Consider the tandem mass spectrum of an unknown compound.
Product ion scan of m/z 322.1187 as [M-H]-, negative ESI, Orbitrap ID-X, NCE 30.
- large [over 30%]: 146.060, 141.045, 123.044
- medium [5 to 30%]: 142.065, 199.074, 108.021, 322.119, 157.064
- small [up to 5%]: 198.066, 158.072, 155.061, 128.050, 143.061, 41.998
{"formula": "C18H17N3O3", "smiles": "COc1ccccc1OCC(=O)NN=Cc1c[nH]c2ccccc12"}
